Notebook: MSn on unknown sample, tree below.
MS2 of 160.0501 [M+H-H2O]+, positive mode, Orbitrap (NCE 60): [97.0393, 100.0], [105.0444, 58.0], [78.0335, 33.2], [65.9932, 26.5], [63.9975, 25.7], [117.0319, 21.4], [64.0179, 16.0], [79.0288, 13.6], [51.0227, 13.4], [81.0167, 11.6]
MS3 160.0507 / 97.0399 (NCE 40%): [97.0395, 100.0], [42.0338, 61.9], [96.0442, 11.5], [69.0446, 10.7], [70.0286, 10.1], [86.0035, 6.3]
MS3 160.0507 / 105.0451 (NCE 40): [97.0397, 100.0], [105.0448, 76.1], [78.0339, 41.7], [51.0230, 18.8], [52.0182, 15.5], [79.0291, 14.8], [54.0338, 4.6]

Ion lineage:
C8H6N3O+, minus C2HNO gives C6H5N2+
{"formula": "C8H7N3O2", "name": "2-methylpyrazolo[1,5-a]pyrimidine-3-carboxylic acid", "smiles": "Cc1nn2cccnc2c1C(=O)O"}
